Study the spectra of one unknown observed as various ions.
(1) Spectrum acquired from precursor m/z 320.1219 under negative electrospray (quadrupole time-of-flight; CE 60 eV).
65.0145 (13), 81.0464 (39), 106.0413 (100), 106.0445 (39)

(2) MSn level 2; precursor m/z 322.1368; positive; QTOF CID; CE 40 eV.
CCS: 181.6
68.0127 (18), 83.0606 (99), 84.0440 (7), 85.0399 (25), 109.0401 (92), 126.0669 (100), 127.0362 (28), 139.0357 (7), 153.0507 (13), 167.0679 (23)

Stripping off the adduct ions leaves 321.1292 from 320.1219 as [M-H]-; 321.1295 from 322.1368 as [M+H]+.
Which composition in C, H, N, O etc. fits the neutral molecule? C16H17F2N3O2
Which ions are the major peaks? from the [M-H]- precursor, 106.0413 C5H4N3-, 65.0145 C3HN2-
Molecular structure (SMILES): C1COCCC1(NC(=O)c1cn[nH]c1C)c1ccc(F)cc1F
Known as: N-[4-(2,4-difluorophenyl)oxan-4-yl]-5-methyl-1H-pyrazole-4-carboxamide
